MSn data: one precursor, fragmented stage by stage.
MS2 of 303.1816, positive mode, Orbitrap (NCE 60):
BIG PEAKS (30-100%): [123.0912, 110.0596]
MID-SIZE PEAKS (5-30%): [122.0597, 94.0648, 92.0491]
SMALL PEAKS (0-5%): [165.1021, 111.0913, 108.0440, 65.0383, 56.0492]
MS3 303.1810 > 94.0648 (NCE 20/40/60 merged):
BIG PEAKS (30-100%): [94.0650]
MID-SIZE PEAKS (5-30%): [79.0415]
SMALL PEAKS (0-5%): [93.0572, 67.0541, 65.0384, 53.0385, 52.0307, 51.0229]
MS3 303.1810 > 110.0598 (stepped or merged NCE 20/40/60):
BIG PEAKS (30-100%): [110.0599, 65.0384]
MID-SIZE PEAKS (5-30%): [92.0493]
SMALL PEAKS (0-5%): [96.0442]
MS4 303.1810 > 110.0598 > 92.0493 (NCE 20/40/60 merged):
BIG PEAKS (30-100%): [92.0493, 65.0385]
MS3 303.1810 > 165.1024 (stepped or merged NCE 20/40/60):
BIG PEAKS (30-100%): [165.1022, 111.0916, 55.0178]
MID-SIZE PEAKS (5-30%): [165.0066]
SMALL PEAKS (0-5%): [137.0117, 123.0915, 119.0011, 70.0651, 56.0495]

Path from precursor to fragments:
C16H23N4O2+ -(C10H15N3O2)-> C6H8N+
C16H23N4O2+ -(C10H15N3O)-> C6H8NO+ -(H2O)-> C6H6N+
C16H23N4O2+ -(C7H10N2O)-> C9H13N2O+
{"adduct": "[M+H]+", "formula": "C16H22N4O2", "smiles": "COc1ncccc1CNC(=O)CCc1c(C)nn(C)c1C", "name": "N-[(2-METHOXYPYRIDIN-3-YL)METHYL]-3-(1,3,5-TRIMETHYL-1H-PYRAZOL-4-YL)PROPANAMIDE"}
